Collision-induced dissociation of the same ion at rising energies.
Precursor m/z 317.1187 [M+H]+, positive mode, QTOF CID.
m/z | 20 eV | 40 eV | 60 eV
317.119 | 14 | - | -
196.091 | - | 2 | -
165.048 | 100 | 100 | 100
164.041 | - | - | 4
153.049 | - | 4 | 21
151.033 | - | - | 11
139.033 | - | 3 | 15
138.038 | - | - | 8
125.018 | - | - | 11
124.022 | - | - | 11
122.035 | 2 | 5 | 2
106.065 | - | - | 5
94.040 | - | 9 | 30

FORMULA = C14H16N6OS
NAME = 3-amino-N-({2,6-dimethylimidazo[2,1-b][1,3]thiazol-5-yl}methyl)-N-methylpyrazine-2-carboxamide
SMILES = Cc1cn2c(CN(C)C(=O)c3nccnc3N)c(C)nc2s1
